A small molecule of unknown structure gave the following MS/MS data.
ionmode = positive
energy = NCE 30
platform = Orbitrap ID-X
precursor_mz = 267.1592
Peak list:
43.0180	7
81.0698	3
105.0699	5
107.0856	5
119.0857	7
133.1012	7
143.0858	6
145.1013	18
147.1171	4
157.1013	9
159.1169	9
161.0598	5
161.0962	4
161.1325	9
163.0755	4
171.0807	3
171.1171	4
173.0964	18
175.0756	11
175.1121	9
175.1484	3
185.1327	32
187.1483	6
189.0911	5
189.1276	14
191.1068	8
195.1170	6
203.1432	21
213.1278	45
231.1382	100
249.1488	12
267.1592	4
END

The [M+H]+ assignment implies a neutral mass of 267.1592 - 1.0073 = 266.1519 Da.
Only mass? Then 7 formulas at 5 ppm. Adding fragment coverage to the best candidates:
C15H22O4 +0.4 ppm, 39%
C13H24F2OS +1.2 ppm, 6%
C10H23ClN4O2 +3.6 ppm, 14%
C9H23N4O3P +4.3 ppm, 38%
C16H18N4 -4.6 ppm, 33%
Fragment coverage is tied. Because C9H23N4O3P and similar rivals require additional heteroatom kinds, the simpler C15H22O4 is chosen (+0.4 ppm; RDBE 5).
Consistent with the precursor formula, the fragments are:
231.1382 C15H19O2+, loss of two waters (H4O2)
213.1278 C15H17O+, loss of H6O3
203.1432 C14H19O+, loss of CH4O3
189.1276 C13H17O+, loss of C2H6O3
185.1327 C14H17+, loss of CH6O4
173.0964 C12H13O+, loss of C3H10O3
145.1013 C11H13+, loss of C4H10O4
These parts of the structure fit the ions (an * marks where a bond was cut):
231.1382 *C1(C)CCC2C1CC1=C(C)C(=O)OC1CC2(*)C
What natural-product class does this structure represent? Terpenoids; Sesquiterpenoids; Guaiane sesquiterpenoids
Genus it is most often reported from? Curcuma
Identified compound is Zedoalactone c; C15H22O4; CC1=C2CC3C(CCC3(C)O)C(C)(O)CC2OC1=O
